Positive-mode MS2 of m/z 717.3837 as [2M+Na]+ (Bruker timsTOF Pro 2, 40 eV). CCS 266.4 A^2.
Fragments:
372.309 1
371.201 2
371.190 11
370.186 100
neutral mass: 347.1957
formula: C17H25N5O3
